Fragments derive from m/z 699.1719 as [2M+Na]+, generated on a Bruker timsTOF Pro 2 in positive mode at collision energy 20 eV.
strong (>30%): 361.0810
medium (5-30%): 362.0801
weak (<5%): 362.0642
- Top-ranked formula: C13H17F3N2O3S
